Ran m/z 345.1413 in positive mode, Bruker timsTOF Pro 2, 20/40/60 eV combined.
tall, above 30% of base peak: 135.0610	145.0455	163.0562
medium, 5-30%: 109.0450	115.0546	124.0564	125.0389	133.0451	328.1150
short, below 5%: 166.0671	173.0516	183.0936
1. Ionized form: [M+H]+
2. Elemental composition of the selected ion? C19H19F2N2O2+
3. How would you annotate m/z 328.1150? C19H16F2NO2+
4. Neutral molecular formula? C19H18F2N2O2
5. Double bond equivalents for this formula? 11
6. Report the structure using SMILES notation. NC(=O)CCN(C(=O)C1CC1c1ccc(F)cc1)c1ccc(F)cc1
